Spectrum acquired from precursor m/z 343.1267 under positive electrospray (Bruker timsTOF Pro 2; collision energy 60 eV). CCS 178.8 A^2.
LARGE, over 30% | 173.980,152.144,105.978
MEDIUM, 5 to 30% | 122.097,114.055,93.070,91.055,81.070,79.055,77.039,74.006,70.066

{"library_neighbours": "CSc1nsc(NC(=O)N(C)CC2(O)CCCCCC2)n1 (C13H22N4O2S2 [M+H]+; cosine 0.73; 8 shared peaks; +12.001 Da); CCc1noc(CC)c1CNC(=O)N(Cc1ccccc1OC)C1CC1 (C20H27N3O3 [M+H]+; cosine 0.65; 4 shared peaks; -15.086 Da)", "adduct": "[M+H]+", "neutral_mass": "342.1184", "formula": "C14H22N4O2S2", "rdbe": "6", "groups": "alcohol; urea; thioether; pyrrolidine", "smiles": "CSc1nsc(NC(=O)N2CCCC2C2CCCCC2O)n1"}
